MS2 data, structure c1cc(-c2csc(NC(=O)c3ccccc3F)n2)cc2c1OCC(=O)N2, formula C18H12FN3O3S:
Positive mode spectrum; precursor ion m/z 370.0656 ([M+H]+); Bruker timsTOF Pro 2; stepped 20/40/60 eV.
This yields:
74.016;2
75.024;3
95.030;21
123.025;86
352.056;6
370.067;100
Ion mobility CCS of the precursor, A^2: 186.1
